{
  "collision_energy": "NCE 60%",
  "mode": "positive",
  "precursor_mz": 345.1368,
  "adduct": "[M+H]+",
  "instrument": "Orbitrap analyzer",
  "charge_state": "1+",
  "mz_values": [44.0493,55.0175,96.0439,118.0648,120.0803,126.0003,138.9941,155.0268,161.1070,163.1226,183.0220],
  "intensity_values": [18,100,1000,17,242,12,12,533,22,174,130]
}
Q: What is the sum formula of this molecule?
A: C17H20N4O2S
Q: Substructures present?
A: amide; aniline nitrogen; thioether; benzene ring; piperazine; pyrimidine
Q: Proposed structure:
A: Cc1cc(=O)nc(SCC(=O)N2CCN(c3ccccc3)CC2)[nH]1
